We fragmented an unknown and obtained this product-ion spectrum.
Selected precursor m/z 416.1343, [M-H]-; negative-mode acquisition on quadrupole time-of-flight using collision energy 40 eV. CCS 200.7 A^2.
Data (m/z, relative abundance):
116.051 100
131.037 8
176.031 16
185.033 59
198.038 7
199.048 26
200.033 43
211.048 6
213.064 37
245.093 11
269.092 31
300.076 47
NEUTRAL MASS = 417.1413
PRECURSOR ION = C20H17F3N5O2-
FRAGMENTS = 245.093 C11H12F3N2O-, 213.064 C10H8F3N2-, 200.033 C9H5F3NO-, 199.048 C9H6F3N2-, 185.033 C8H4F3N2-
FORMULA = C20H18F3N5O2
RDBE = 13
GROUPS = amide, aniline nitrogen, benzene ring, morpholine, trifluoromethyl
SMILES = O=C(Nc1cc(C(F)(F)F)ccc1N1CCOCC1)c1cn(-c2ccccc2)nn1
NAME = N-[2-(morpholin-4-yl)-5-(trifluoromethyl)phenyl]-1-phenyl-1H-1,2,3-triazole-4-carboxamide
